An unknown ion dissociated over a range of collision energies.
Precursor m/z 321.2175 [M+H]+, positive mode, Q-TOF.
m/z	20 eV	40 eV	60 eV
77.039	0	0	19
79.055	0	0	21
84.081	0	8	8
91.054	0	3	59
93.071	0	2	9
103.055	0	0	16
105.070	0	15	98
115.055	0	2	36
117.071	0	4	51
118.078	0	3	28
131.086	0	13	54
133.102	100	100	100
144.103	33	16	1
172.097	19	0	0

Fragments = 172.097 C8H14NO3+; 144.103 C7H14NO2+; 133.102 C10H13+; 131.086 C10H11+; 118.078 C9H10+; 117.071 C9H9+; 115.055 C9H7+; 105.070 C8H9+
Formula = C18H28N2O3
Name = (2S)-N-[1-(2,3-dimethylphenyl)ethyl]-2-(2-methoxyacetamido)-3-methylbutanamide
Smiles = COCC(=O)NC(C(=O)NC(C)c1cccc(C)c1C)C(C)C
